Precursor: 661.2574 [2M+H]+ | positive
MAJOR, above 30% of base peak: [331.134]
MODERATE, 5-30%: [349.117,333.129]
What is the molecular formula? C17H19ClN4O. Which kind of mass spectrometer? Bruker timsTOF Pro 2. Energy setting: 60 eV. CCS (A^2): 266.7.
